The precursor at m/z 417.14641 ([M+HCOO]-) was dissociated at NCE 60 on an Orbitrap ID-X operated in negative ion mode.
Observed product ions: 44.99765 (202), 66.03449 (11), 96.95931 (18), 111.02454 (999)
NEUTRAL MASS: 372.1485
CANDIDATE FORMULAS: C10H19F3N8O4 (+0.2 ppm), C20H21FN2O4 (-0.9 ppm), C16H28F3O2PS (-4.7 ppm), C15H31Cl2N2O2P (-4.9 ppm); 50 CHNOPSFCl formulas within 5 ppm
FORMULA: C20H21FN2O4
FRAGMENTS: 44.99765 CHO2-
GROUPS: ester, methoxy, urea, benzene ring, pyrrolidine, aryl fluoride
SMILES: COC(=O)C1CC(Oc2ccccc2F)CN1C(=O)Nc1cccc(C)c1
